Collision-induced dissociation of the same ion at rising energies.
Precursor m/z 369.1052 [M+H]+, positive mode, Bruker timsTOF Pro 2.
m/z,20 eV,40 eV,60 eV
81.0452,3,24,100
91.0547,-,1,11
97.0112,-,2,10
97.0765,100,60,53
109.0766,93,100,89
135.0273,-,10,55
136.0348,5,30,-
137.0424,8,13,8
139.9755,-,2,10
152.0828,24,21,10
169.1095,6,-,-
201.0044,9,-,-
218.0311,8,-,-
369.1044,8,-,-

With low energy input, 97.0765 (C5H9N2+) is the prominent product ion; with high energy input, 81.0452 (C4H5N2+) is.
Formula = C15H20N4O3S2
Smiles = CCn1cc(CNC(=O)NC2CC(C)S(=O)(=O)c3sccc32)cn1
